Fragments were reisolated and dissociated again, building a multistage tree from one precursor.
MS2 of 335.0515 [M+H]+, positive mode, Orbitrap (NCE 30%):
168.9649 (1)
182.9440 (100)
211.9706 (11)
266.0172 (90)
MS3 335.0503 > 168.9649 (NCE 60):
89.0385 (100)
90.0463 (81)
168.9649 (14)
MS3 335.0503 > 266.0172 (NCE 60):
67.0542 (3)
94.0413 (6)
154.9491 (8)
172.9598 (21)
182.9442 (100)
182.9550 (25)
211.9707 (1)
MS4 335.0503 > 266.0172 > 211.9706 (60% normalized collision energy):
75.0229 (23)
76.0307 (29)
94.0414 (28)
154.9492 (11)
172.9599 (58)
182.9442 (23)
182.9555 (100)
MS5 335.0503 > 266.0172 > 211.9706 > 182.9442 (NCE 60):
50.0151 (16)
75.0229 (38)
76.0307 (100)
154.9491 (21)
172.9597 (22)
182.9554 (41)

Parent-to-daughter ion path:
C14H16BrN4O+ -(C2H3N3)-> C12H13BrNO+ -(C4H6)-> C8H7BrNO+ -(CH3N)-> C7H4BrO+
What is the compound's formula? C14H15BrN4O
Canonical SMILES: O=C(c1cccc(Br)c1)N1CCC(n2ccnn2)CC1
